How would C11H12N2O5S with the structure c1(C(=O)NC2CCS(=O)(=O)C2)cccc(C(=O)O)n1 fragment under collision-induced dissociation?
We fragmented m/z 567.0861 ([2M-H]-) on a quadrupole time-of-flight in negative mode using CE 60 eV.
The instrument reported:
- 78.985 56
- 121.040 339
- 147.056 48
- 175.088 48
- 239.050 999
Ion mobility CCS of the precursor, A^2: 228.8
